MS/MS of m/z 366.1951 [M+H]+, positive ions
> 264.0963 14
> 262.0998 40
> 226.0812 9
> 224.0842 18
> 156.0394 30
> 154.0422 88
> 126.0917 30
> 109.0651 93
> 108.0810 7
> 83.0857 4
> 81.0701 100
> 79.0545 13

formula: C19H28ClN3O2
rdbe: 7
name: 3-amino-N-[2-(2-chlorophenyl)-2-(morpholin-4-yl)ethyl]cyclohexane-1-carboxamide
smiles: c1cccc(Cl)c1C(CNC(=O)C1CCCC(N)C1)N1CCOCC1
instrument: Bruker timsTOF Pro 2
collision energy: 40 eV
ccs: 189.9
